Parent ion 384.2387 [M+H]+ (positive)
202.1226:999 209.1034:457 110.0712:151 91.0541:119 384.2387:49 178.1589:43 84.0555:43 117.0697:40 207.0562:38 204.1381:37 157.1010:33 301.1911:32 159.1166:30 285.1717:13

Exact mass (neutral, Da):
383.2321
Which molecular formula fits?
C21H29N5O2
Precursor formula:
C21H30N5O2+
Annotate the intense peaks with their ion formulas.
209.1034 C9H13N4O2+, 202.1226 C13H16NO+, 110.0712 C5H8N3+, 91.0541 C7H7+, 84.0555 C3H6N3+
Structural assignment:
COC1CC(c2nncn2C)N(C(=O)N2CCC(Cc3ccccc3)CC2)C1
Instrument:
Orbitrap ID-X
Collision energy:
30% (normalized)
